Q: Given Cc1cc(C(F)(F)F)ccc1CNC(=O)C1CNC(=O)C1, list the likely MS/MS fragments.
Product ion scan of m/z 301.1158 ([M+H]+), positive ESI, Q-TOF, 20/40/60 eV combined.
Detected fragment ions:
127.0357 5 C7H5F2+
133.0454 23
153.0508 8 C9H7F2+
169.0700 5 C9H9F2N+
173.0580 100 C9H8F3+
272.0907 7 C13H13F3NO2+
281.1099 32 C14H15F2N2O2+
301.1169 4 C14H16F3N2O2+
CCS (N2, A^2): 175.4
